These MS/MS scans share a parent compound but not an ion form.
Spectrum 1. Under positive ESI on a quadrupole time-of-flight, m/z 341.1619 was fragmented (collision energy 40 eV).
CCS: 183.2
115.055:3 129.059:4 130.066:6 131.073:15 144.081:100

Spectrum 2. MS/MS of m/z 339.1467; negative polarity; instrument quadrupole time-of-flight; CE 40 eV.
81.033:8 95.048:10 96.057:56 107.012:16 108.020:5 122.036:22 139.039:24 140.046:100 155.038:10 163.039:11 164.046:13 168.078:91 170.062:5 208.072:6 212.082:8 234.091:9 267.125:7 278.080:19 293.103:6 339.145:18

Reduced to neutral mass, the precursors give 340.1546 from 341.1619 as [M+H]+, 340.1540 from 339.1467 as [M-H]-.
Question: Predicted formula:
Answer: C18H20N4O3
Question: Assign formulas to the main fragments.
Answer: from the [M+H]+ precursor, 144.081 C10H10N+, 131.073 C9H9N+, 130.066 C9H8N+, 129.059 C9H7N+, 115.055 C9H7+
Question: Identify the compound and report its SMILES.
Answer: c1(C#C)cccc(N(C)CC(=O)Nc2c(C(=O)OCC)cnn2C)c1
Question: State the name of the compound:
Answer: ethyl 5-{2-[(3-ethynylphenyl)(methyl)amino]acetamido}-1-methyl-1H-pyrazole-4-carboxylate
